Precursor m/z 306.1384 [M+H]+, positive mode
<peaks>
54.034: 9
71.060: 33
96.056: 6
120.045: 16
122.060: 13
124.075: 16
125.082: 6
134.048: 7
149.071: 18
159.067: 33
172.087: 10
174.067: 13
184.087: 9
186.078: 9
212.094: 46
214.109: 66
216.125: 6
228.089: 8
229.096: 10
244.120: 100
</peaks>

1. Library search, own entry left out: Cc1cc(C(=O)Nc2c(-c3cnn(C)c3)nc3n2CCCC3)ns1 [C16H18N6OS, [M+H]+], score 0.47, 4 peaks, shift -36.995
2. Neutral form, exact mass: 305.1310
3. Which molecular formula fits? C14H19N5OS
4. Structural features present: methoxy, aniline nitrogen, thioether, benzene ring
5. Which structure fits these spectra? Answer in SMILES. c1ccc(OC)c(Nc2nc(N)nc(C(C)SCC)n2)c1
6. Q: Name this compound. 6-[1-(ethylsulfanyl)ethyl]-N-(2-methoxyphenyl)-1,3,5-triazine-2,4-diamine
7. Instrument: Orbitrap ID-X
8. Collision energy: NCE 60
